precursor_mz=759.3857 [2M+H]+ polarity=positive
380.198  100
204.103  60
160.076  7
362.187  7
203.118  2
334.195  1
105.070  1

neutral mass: 379.1896
formula: C22H25N3O3
precursor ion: C44H51N6O6+
rdbe: 12
smiles: CCN(CC)C(=O)c1ccc(C(=O)NC2CCN(c3ccccc3)C2=O)cc1
name: N1,N1-diethyl-N4-(2-oxo-1-phenylpyrrolidin-3-yl)benzene-1,4-dicarboxamide
instrument: Bruker timsTOF Pro 2
collision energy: stepped 20/40/60 eV
ccs: 276.3
